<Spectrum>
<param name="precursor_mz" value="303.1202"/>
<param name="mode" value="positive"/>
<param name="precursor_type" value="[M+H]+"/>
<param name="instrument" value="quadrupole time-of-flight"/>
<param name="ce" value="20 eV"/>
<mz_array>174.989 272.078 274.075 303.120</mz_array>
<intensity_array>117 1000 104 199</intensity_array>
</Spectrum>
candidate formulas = C10H23O8P (-0.4 ppm), C13H22N2O2S2 (+2.2 ppm), C10H18ClF3N4O (+2.6 ppm), C18H19FOS (-3.8 ppm); 44 CHNOPSFCl formulas within 10 ppm
formula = C13H22N2O2S2
precursor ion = C13H23N2O2S2+
fragments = 272.078 C12H18NO2S2+; 174.989 C6H7O2S2+
neutral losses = CH5N (methylamine) to 272.078
rdbe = 4
smiles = CNCC1CCN(S(=O)(=O)c2cc(C)c(C)s2)CC1
